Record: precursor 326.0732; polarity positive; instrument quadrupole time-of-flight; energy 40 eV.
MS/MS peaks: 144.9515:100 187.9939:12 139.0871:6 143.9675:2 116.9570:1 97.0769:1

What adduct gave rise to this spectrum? [M+H]+. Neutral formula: C14H16ClN3O2S. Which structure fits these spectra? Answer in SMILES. Cc1n[nH]c(C)c1C1COCCN1C(=O)c1sccc1Cl.
